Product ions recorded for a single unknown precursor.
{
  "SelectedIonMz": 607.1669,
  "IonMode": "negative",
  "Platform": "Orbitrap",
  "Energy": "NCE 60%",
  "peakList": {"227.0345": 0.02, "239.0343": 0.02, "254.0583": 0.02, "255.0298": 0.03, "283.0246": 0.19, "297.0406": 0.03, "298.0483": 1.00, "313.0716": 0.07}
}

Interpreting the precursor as [M-H]- gives M = 607.1669 + 1.0073, i.e. 608.1742 Da.
Candidates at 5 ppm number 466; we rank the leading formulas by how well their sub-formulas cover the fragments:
C29H37Cl2F3O4S 0.0 ppm, 100%
C28H23F3N8O5 -0.3 ppm, 100%
C28H32O15 +0.1 ppm, 99%
Fragment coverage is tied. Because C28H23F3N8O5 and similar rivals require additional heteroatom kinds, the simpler C28H32O15 is chosen (+0.1 ppm; RDBE 13).
Fragment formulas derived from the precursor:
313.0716 C17H13O6-, loss of C11H18O9
298.0483 C16H10O6-, loss of C12H21O9
Putative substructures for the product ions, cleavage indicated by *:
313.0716 *Oc1cc2occ(-c3ccc(OC)cc3)c(=O)c2c(O)c1OC
Compound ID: Kakkalide; molecular formula C28H32O15; SMILES COc1ccc(-c2coc3cc(OC4OC(COC5OCC(O)C(O)C5O)C(O)C(O)C4O)c(OC)c(O)c3c2=O)cc1
Biosynthetic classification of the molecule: Shikimates and Phenylpropanoids / Isoflavonoids
Q: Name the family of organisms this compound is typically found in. Fabaceae
